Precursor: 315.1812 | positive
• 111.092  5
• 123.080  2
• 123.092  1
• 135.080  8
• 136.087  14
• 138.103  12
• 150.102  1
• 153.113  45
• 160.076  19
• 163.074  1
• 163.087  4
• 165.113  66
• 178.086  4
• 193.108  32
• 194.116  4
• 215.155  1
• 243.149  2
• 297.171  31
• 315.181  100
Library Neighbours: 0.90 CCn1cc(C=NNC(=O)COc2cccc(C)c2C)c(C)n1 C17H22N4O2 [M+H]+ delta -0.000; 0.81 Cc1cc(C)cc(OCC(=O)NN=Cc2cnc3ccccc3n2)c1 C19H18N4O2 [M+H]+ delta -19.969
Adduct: [M+H]+
Formula: C17H22N4O2
Precursor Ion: C17H23N4O2+
Fragments: 297.171 C17H21N4O+, 193.108 C9H13N4O+, 165.113 C8H13N4+, 160.076 C10H10NO+, 153.113 C7H13N4+, 138.103 C7H12N3+, 136.087 C7H10N3+, 135.080 C9H11O+
Smiles: c1c(C)cc(OCC(=O)NN=Cc2cnn(CC)c2C)cc1C
Instrument: Orbitrap ID-X
Collision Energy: 20% (normalized)
